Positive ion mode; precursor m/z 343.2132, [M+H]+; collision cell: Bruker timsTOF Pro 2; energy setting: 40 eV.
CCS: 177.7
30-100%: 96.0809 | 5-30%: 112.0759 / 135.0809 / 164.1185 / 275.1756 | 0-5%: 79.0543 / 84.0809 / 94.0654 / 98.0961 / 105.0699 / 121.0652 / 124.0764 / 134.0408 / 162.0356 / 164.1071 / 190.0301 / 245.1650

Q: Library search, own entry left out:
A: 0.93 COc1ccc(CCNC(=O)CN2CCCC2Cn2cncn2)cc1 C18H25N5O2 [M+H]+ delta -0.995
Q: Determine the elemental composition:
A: C19H26N4O2
Q: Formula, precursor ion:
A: C19H27N4O2+
Q: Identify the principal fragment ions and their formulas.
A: 275.1756 C16H23N2O2+, 164.1185 C9H14N3+, 135.0809 C9H11O+, 112.0759 C6H10NO+, 96.0809 C6H10N+
Q: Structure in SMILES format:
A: COc1ccc(CCNC(=O)CN2CCCC2Cn2cccn2)cc1
Q: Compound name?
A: N-[2-(4-methoxyphenyl)ethyl]-2-{2-[(1H-pyrazol-1-yl)methyl]pyrrolidin-1-yl}acetamide
